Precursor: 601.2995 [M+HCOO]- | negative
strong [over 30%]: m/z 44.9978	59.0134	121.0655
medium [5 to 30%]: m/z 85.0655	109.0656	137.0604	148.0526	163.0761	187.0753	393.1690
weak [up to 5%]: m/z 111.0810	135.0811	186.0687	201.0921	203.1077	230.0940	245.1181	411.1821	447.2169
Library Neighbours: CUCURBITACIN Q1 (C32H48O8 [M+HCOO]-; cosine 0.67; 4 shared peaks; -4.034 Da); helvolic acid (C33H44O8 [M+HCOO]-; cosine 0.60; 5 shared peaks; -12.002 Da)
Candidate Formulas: C20H41F5N6O6 (+0.9 ppm), C24H48N2O10S (-3.0 ppm), C32H44O8 (-4.2 ppm), C28H55Cl2O2PS (-4.4 ppm); 137 CHNOPSFCl formulas within 5 ppm
Formula: C32H44O8
Np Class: Terpenoids; Triterpenoids; Cucurbitane triterpenoids
Groups: ester; ketone; alcohol; steroid-type tetracycle
Smiles: CC(=O)OC(C)(C)C=CC(=O)C(C)(O)C1C(O)CC2(C)C3CC=C4C(C=C(O)C(=O)C4(C)C)C3(C)C(=O)CC12C
Name: Cucurbitacin E
Main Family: Cucurbitaceae
Instrument: Orbitrap ID-X
Collision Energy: 60% (normalized)
